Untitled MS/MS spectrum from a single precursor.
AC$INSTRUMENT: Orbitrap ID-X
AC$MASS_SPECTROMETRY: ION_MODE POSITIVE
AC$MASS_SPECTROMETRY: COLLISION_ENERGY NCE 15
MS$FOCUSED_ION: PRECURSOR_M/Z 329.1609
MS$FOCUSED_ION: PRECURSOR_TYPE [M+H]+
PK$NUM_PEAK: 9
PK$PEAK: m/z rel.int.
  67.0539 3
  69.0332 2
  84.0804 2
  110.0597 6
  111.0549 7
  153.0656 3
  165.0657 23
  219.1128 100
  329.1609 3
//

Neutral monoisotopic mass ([M+H]+): 329.1609 - 1.0073 = 328.1536 Da
Neutral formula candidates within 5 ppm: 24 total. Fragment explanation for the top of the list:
C17H20N4O3 +0.3 ppm, 100%
C12H21ClN8O +2.9 ppm, 100%
C14H21FN4O4 -3.2 ppm, 100%
Tied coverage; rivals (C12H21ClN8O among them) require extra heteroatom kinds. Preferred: C17H20N4O3, +0.3 ppm, RDBE 10.
Candidate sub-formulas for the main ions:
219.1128 C12H15N2O2+, loss of C5H6N2O
165.0657 C8H9N2O2+, loss of C9H12N2O
111.0549 C5H7N2O+, loss of C12H14N2O2
110.0597 C6H8NO+, loss of C11H13N3O2
67.0539 C5H7+, loss of C12H14N4O3
Everything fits Cc1ccc(OC2CCN(C(=O)c3cc(C4CC4)on3)CC2)nn1, a C17H20N4O3 molecule.
